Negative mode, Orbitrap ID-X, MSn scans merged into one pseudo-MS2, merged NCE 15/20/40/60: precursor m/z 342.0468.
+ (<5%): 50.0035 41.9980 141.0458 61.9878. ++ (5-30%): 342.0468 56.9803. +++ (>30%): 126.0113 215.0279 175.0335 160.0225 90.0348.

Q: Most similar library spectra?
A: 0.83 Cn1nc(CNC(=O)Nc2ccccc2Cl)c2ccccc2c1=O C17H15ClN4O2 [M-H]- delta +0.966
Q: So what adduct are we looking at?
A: [M-H]-
Q: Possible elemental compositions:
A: C13H4F3N9 (-0.3 ppm), C17H14ClN3OS (-1.6 ppm), C8H13ClF2N7O2P (+4.6 ppm); 51 CHNOPSFCl formulas within 5 ppm
Q: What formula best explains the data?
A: C17H14ClN3OS
Q: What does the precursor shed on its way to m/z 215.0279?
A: C6H6ClN
Q: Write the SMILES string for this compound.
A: O=C(NCc1ccnc(-c2cccs2)c1)Nc1ccccc1Cl
